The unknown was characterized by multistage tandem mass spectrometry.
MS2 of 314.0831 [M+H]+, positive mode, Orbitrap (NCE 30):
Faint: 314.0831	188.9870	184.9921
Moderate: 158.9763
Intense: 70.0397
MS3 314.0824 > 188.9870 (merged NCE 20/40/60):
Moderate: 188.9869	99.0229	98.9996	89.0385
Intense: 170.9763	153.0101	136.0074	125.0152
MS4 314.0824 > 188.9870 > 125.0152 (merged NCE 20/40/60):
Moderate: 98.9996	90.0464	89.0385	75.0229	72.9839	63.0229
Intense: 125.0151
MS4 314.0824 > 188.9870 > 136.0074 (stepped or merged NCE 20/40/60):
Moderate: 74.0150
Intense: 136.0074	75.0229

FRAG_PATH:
C14H18Cl2N3O+ -(C6H11N3)-> C8H7Cl2O+
- Give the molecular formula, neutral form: C14H17Cl2N3O
- What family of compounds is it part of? Benzenoids > Benzene and substituted derivatives > Halobenzenes
- Give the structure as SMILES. CCCCC(O)(Cn1cncn1)c1ccc(Cl)cc1Cl
- Name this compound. Hexaconazole
